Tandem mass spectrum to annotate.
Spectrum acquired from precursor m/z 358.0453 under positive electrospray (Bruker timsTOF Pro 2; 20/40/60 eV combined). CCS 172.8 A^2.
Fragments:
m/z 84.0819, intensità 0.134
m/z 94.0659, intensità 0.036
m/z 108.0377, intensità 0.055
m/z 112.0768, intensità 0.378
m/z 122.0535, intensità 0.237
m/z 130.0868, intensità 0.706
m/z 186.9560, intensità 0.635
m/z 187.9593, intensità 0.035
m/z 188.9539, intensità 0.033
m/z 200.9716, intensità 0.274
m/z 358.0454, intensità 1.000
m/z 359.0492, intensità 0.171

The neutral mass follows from [M+H]+ as 358.0453 - 1.0073 = 357.0380 Da.
Elemental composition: C15H17BrFNO3, +1.2 ppm, RDBE 7.
With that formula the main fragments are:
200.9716 C8H7BrF+, loss of C7H11NO3
186.9560 C7H5BrF+, loss of C8H13NO3
130.0868 C6H12NO2+, loss of C9H6BrFO
122.0535 C8H7F+, loss of C7H11BrNO3
112.0768 C6H10NO+, loss of C9H8BrFO2
Spectrum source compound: O=C(O)C1CCN(C(=O)CCc2ccc(Br)cc2F)CC1, C15H17BrFNO3.
